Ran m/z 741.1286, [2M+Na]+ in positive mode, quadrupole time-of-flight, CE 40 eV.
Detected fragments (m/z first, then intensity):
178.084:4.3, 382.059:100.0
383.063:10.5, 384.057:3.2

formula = C16H19Cl2NO4
fragments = 178.084 C8H13NNaO2+
smiles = c1ccc(Cl)c(CC(=O)N(CCC(=O)O)C2CCOCC2)c1Cl
